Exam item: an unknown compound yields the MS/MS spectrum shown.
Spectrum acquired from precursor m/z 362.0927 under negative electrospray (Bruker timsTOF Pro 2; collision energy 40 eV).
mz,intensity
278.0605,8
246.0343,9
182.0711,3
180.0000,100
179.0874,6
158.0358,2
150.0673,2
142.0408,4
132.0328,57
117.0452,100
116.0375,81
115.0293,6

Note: [M-H]- assumed; M = 362.0927 + 1.0073 = 363.1000 Da.
Of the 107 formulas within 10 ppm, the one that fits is C15H17N5O4S (-0.4 ppm, RDBE 10).
Product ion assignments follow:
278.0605 C12H12N3O3S-, loss of C3H4N2O
246.0343 C11H8N3O2S-, loss of C4H8N2O2
117.0452 C7H5N2-, loss of C8H11N3O4S
115.0293 C7H3N2-, loss of C8H13N3O4S
Formula C15H17N5O4S - structure COC1CC(c2nc(C)no2)N(S(=O)(=O)c2c[nH]c3ncccc23)C1.
